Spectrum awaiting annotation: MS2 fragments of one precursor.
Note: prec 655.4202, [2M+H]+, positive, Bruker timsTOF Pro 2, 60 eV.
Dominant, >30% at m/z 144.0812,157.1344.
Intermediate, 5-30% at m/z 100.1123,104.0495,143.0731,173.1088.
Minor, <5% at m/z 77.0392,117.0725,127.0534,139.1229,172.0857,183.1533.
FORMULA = C18H25N5O
SMILES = CC(NCC(=O)N1CCCCCC1)c1cn(-c2ccccc2)nn1
